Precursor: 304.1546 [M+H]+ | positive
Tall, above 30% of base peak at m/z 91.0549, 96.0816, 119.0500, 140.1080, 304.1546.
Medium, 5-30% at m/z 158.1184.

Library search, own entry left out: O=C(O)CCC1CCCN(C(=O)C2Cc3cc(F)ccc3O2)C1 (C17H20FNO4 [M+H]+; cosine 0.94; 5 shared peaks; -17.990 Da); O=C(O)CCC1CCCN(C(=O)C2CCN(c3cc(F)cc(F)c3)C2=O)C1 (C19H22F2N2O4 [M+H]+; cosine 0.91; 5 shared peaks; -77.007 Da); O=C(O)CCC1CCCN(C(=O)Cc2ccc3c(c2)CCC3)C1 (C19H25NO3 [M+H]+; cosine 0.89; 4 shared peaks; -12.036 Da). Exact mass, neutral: 303.1471. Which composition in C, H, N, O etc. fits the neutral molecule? C17H21NO4. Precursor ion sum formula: C17H22NO4+. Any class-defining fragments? 91.0549 = benzyl/tropylium. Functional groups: carboxylic acid, amide, benzene ring, piperidine. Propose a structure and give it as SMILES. O=C(O)CCC1CCCN(C(=O)C2COc3ccccc32)C1. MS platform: Bruker timsTOF Pro 2. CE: stepped 20/40/60 eV. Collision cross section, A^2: 168.0.
